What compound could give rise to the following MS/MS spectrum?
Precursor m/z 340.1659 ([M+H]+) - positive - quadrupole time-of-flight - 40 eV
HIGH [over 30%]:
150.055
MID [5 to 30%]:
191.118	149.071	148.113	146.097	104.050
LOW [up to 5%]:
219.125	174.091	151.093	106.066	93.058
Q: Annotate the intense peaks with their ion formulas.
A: 191.118 C11H15N2O+, 174.091 C11H12NO+, 150.055 C8H8NO2+, 149.071 C8H9N2O+, 148.113 C10H14N+, 146.097 C10H12N+, 104.050 C7H6N+
Q: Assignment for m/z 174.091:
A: C11H12NO+
Q: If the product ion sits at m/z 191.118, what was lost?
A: C8H7NO2
Q: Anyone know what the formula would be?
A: C19H21N3O3
Q: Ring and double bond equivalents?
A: 11
Q: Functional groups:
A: carboxylic acid; amide; aniline nitrogen; benzene ring; pyridine; pyrrolidine
Q: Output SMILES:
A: O=C(NC(Cc1ccncc1)C(=O)O)c1cccc(N2CCCC2)c1
Q: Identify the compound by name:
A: 3-(pyridin-4-yl)-2-{[3-(pyrrolidin-1-yl)phenyl]formamido}propanoic acid
